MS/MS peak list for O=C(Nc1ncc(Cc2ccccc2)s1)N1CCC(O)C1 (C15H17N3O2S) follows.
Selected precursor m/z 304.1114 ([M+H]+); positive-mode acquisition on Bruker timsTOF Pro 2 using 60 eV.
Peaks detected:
85.970;165
86.024;90 [C3H4NO2+]
91.055;1000 [C7H7+]
114.056;67 [C5H8NO2+]
115.055;136
138.997;64 [C5H3N2OS+]
147.028;115
217.044;265 [C11H9N2OS+]
CCS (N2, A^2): 175.4
